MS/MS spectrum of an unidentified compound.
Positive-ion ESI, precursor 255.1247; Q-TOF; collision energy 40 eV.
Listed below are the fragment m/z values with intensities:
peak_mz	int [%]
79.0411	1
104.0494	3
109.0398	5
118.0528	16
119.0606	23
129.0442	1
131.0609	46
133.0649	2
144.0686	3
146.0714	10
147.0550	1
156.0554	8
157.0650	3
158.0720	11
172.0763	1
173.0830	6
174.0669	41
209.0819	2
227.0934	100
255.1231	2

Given [M+H]+, one obtains M = 255.1247 - 1.0073 = 254.1174 Da.
With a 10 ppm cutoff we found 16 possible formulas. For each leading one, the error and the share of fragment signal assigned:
C6H16ClFN8 +1.5 ppm, 88%
C11H15FN4O2 -1.9 ppm, 74%
C14H14N4O +2.6 ppm, 99%
Fragment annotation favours C14H14N4O, with a +2.6 ppm error and RDBE of 10.
Subformula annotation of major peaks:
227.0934 C12H11N4O+, loss of ethylene (C2H4)
173.0830 C9H9N4+, loss of C5H6O
131.0609 C8H7N2+, loss of C6H8N2O
119.0606 C7H7N2+, loss of C7H8N2O
118.0528 C7H6N2+, loss of C7H9N2O
109.0398 C5H5N2O+, loss of C9H10N2
Pieces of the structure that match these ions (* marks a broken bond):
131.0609 *Cn1cnc2ccccc21
119.0606 *n1cnc2ccccc21
118.0528 *n1cnc2ccccc21
The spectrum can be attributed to 1-[(5-cyclobutyl-1,2,4-oxadiazol-3-yl)methyl]-1H-1,3-benzodiazole, C14H14N4O, c1ccc2c(c1)ncn2Cc1noc(C2CCC2)n1.
